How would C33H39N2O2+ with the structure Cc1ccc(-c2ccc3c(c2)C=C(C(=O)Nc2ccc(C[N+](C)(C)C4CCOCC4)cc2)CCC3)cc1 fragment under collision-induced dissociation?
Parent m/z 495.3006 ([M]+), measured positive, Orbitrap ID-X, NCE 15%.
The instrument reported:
> [130.122,0.33]
> [261.127,0.86]
> [366.185,1.00]
> [495.299,0.02]
